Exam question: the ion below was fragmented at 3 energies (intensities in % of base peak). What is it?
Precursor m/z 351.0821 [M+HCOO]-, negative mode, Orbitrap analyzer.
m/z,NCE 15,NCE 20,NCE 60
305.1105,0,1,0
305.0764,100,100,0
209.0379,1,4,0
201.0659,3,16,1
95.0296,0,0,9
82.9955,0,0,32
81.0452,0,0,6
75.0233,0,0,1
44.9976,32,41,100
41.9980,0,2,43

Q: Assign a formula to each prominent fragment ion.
305.0764 C15H14FN2O2S-, 82.9955 C4H3S-, 41.9980 CNO-
What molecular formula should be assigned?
C15H15FN2O2S
Which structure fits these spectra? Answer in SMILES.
O=C(NCCCNC(=O)c1ccccc1F)c1cccs1
Library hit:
N-(3-{[(2-fluorophenyl)carbonyl]amino}propyl)thiophene-2-carboxamide
